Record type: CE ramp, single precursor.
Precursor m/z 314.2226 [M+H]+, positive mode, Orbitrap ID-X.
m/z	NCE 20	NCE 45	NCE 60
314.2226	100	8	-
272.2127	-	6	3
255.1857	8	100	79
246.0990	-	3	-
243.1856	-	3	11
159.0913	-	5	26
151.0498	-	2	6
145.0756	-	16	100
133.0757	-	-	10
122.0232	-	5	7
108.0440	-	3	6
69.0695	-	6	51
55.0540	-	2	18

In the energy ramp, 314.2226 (C19H28N3O+) starts as the base peak and 145.0756 (C9H9N2+) ends as it.
1. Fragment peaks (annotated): 255.1857 C17H23N2+; 243.1856 C16H23N2+; 159.0913 C10H11N2+; 145.0756 C9H9N2+; 69.0695 C5H9+; 55.0540 C4H7+
2. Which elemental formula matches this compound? C19H27N3O
3. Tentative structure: c1ccc2c(c1)nc(CCNC(C)=O)n2CCC1CCCCC1
